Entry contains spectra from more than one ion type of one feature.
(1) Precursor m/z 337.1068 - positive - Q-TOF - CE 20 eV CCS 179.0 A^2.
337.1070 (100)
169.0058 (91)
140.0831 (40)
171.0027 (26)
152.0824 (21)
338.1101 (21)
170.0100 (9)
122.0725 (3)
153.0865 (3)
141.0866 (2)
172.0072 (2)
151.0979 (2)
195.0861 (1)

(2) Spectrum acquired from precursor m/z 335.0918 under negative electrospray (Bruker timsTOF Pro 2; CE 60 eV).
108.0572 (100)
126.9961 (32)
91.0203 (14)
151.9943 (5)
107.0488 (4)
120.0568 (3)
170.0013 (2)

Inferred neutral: 336.0995 from 337.1068 as [M+H]+, 336.0991 from 335.0918 as [M-H]-
Formula: C15H17ClN4O3
Fragments: from the [M-H]- precursor, 126.9961 C6H4ClO-, 120.0568 C6H6N3-, 108.0572 C5H6N3-, 107.0488 C7H7O-, 91.0203 C6H3O-
Smiles: COc1cc(Cl)ccc1C(=O)NCC1CCOC1c1ncn[nH]1
Name: 4-chloro-2-methoxy-N-{[(2S,3S)-2-(1H-1,2,4-triazol-5-yl)oxolan-3-yl]methyl}benzamide
